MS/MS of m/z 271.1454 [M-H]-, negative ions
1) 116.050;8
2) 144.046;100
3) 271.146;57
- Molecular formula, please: C16H20N2O2
- SMILES: CCC(C)(CC)NC(=O)c1cc2ccccc2c(=O)[nH]1
- Instrument: Bruker timsTOF Pro 2
- Collision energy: 20/40/60 eV combined
- CCS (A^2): 171.7
